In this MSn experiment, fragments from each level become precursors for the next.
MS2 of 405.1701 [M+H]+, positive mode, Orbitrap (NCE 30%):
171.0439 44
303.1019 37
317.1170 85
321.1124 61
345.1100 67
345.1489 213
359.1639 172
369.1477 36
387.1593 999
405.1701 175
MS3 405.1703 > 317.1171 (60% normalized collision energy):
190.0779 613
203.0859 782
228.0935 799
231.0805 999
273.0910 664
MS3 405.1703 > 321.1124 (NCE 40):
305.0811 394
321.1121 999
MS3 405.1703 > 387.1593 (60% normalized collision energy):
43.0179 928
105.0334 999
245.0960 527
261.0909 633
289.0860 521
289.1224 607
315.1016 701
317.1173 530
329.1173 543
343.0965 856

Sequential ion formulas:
C25H25O5+ -(C4H8O2)-> C21H17O3+
C25H25O5+ -(C5H8O)-> C20H17O4+
C25H25O5+ -(H2O)-> C25H23O4+
Q: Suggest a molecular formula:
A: C25H24O5
Q: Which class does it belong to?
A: Prenylated neoflavonoids
Q: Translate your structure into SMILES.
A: CCC(C)C(=O)c1c2c(c3oc(=O)cc(-c4ccccc4)c3c1O)C=CC(C)(C)O2
Q: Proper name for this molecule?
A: MAB5
